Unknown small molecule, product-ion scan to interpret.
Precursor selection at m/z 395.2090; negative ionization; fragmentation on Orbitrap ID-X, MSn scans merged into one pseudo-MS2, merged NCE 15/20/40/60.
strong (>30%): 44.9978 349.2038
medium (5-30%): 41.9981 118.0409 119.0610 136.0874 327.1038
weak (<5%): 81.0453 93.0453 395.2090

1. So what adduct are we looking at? [M+HCOO]-
2. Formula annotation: C21H26N4O
3. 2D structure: O=C(NC1CCc2nc[nH]c2C1)NC1C2CCC1Cc1ccccc1C2
4. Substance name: 1-(4,5,6,7-tetrahydro-1H-1,3-benzodiazol-5-yl)-3-{tricyclo[8.2.1.0,3,8]trideca-3,5,7-trien-13-yl}urea
